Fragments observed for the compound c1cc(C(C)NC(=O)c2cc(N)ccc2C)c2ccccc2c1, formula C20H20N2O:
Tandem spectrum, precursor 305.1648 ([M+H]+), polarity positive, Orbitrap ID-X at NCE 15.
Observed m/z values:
low (<5%) | 177.1026 [C10H13N2O+]
mid (5-30%) | 108.0808 [C7H10N+]; 134.0601 [C8H8NO+]; 305.1653 [C20H21N2O+]
high (>30%) | 151.0867 [C8H11N2O+]; 155.0856 [C12H11+]
